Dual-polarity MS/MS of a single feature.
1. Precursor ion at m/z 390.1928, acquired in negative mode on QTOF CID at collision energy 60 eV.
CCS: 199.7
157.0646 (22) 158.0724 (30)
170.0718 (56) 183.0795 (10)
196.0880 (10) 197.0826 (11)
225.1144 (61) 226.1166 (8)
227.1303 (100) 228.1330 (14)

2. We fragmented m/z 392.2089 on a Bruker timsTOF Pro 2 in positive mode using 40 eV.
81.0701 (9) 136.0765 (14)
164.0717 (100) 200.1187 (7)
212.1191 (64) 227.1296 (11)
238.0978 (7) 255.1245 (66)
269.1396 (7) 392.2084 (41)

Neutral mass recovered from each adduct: 391.2001 from 390.1928 as [M-H]-; 391.2016 from 392.2089 as [M+H]+.
Candidate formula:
C22H25N5O2
Assign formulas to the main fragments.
from the [M-H]- precursor, 227.1303 C13H15N4-, 225.1144 C13H13N4-, 197.0826 C11H9N4-, 170.0718 C10H8N3-, 158.0724 C9H8N3-
Structural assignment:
o1cc(C(=O)N2CCCC(c3n[nH]c(-c4ccccc4)n3)C2)nc1C1CCCC1
Structure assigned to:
1-(2-cyclopentyl-1,3-oxazole-4-carbonyl)-3-(5-phenyl-1H-1,2,4-triazol-3-yl)piperidine
